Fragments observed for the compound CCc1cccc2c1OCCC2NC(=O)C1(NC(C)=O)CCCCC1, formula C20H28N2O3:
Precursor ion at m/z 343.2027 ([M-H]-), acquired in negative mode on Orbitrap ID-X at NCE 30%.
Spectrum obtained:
41.9985,5 121.0660,3 141.1035,9 148.0769,51 165.1032,2 176.1083,8 183.1140,17 230.1551,4 273.1608,5 301.1920,100 343.2026,27
